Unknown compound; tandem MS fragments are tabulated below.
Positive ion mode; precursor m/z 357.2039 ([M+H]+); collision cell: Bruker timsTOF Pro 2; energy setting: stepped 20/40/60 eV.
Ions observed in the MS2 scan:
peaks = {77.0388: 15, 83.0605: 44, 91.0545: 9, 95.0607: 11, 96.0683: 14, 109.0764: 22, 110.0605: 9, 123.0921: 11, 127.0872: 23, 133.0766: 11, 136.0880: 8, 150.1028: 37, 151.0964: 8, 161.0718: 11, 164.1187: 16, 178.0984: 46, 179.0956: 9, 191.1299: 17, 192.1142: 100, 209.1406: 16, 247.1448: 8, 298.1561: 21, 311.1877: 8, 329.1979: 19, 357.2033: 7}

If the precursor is [M+H]+, then M = 357.2039 - 1.0073 = 356.1966 Da.
49 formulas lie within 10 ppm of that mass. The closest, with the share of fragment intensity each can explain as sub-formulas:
C18H24N6O2 +1.5 ppm, 96%
C15H25FN6O3 -1.7 ppm, 98%
C16H29N4O3P -3.1 ppm, 93%
Equal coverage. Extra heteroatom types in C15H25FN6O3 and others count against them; C18H24N6O2 stands (+1.5 ppm, RDBE 10).
The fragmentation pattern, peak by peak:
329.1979 C18H25N4O2+, loss of nitrogen (N2)
298.1561 C17H20N3O2+, loss of CH5N3
192.1142 C10H14N3O+, loss of C8H11N3O
191.1299 C10H15N4+, loss of C8H10N2O2
178.0984 C9H12N3O+, loss of C9H13N3O
150.1028 C8H12N3+, loss of C10H13N3O2
127.0872 C6H11N2O+, loss of C12H14N4O
109.0764 C6H9N2+, loss of C12H16N4O2
83.0605 C4H7N2+, loss of C14H18N4O2
Rough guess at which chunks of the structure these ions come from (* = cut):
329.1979 *C(*)(CCC#C)CCC(=O)NC1CCC(=O)N(C)C1c1nccn1C
192.1142 *C1CCC(=O)N(C)C1c1nccn1C
127.0872 *NC1CCC(=O)N(C)C1*
109.0764 *CC1(CCC#C)N=N1
Final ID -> C(C#C)CC1(CCC(=O)NC2CCC(=O)N(C)C2c2nccn2C)N=N1 | C18H24N6O2
